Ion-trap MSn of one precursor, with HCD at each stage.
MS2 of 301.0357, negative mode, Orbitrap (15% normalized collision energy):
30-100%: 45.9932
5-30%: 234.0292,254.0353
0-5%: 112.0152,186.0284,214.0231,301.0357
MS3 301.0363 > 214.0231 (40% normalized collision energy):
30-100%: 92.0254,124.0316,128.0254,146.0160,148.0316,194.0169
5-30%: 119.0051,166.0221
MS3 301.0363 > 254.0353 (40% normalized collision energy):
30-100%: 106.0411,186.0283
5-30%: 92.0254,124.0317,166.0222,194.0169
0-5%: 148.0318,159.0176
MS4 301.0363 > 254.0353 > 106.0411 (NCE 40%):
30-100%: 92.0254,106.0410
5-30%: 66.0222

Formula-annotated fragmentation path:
C8H6F5N4O3- -(F2H3NO2)-> C8H3F3N3O-
C8H6F5N4O3- -(HNO2)-> C8H5F5N3O- -(C3HF5O)-> C5H4N3-
ADDUCT: [M-H]-
FORMULA: C8H7F5N4O3
CLASS: Organic 1,3-dipolar compounds > Allyl-type 1,3-dipolar organic compounds > Organic nitro compounds
SMILES: FC(F)(F)C(F)(F)CNC(=O)Cn1ccnc1[N+](=O)[O-]
NAME: EF-5
